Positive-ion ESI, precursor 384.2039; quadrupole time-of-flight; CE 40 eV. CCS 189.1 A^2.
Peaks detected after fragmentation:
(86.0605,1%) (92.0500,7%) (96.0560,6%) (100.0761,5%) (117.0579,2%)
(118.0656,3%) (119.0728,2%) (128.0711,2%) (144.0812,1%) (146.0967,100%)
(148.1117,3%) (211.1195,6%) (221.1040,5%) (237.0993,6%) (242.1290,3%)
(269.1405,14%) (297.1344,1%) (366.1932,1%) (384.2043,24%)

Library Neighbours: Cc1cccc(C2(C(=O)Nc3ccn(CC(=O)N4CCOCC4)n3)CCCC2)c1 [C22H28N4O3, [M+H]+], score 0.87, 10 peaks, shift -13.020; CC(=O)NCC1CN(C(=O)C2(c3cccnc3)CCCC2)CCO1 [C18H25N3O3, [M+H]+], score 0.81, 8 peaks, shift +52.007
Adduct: [M+H]+
Neutral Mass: 383.1957
Formula: C20H25N5O3
Fragments: 269.1405 C15H17N4O+; 146.0967 C10H12N+; 92.0500 C6H6N+
Smiles: O=C(Cn1ccc(NC(=O)C2(c3cccnc3)CCCC2)n1)N1CCOCC1
